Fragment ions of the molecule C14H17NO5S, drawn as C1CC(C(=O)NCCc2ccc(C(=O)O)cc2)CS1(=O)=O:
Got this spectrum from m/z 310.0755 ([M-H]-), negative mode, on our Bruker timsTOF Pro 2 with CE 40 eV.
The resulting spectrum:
m/z 63.962 (I=12.7)
m/z 64.970 (I=8.2)
m/z 90.986 (I=100.0)
m/z 91.055 (I=14.8)
m/z 135.045 (I=18.3)
m/z 190.087 (I=2.8)
